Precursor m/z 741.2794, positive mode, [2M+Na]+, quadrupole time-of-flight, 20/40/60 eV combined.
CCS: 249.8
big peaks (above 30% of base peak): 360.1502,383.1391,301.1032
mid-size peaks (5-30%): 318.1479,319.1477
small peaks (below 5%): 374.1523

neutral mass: 359.1457
formula: C16H20F3N3O3
